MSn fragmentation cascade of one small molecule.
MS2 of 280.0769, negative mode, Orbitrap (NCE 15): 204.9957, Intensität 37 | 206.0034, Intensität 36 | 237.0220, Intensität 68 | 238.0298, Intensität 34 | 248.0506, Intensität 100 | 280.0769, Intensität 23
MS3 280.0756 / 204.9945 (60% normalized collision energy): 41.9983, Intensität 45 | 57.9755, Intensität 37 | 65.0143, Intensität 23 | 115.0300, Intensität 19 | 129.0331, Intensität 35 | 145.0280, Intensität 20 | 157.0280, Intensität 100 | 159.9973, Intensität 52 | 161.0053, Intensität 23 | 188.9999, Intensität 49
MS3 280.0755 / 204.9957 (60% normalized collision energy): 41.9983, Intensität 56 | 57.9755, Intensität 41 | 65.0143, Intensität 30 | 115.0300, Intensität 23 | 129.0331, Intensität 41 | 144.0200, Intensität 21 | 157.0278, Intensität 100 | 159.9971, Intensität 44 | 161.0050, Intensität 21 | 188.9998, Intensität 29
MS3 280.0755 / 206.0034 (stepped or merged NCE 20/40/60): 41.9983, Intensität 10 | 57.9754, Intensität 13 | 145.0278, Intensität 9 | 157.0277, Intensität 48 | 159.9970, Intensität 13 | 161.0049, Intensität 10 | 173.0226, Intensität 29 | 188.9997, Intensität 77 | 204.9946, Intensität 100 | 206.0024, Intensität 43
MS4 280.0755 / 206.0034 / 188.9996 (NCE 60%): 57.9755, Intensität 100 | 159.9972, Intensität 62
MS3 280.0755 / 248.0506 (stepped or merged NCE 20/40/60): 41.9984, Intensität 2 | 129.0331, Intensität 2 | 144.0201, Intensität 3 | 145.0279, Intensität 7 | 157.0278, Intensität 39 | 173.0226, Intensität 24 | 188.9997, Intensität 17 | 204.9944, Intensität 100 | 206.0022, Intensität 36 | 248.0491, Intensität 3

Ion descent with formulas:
C12H14N3O3S-, minus C4H11O gives C8H3N3O2S-
C12H14N3O3S-, minus C4H10O gives C8H4N3O2S-, minus HO gives C8H3N3OS-
C12H14N3O3S-, minus CH4O gives C11H10N3O2S-
{"adduct": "[M-H]-", "formula": "C12H15N3O3S", "smiles": "CCC[S+]([O-])c1ccc2nc(NC(=O)OC)[nH]c2c1", "name": "Ricobendazole", "reported_from": "Penicillium solitum"}
